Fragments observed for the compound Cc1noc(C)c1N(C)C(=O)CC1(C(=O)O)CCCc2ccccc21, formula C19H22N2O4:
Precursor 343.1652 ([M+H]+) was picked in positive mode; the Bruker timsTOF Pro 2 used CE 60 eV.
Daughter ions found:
86.0601 93
115.0547 122
117.0699 51
127.0546 212
128.0626 999
129.0698 551
141.0701 59
143.0861 312
Ion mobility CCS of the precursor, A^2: 172.4
